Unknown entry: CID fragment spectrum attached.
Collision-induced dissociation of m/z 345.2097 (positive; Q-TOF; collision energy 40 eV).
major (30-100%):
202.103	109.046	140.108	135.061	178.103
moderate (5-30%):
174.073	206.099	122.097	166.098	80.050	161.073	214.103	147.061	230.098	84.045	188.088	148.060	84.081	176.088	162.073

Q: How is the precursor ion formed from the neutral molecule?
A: [M+H]+
Q: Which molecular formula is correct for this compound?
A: C19H25FN4O
Q: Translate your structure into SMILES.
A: CC(C)CCn1cc(C(=O)N2CCCC2Cc2ccc(F)cc2)nn1
